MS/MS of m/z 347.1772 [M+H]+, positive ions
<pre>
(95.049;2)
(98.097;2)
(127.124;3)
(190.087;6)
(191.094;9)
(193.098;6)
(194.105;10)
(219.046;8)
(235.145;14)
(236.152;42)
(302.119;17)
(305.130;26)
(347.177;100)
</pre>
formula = C19H23FN2O3
smiles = CC1CN(C(=O)c2ccc(COc3ccccc3F)o2)CC1N(C)C
instrument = Bruker timsTOF Pro 2
collision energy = 20 eV
ccs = 180.2
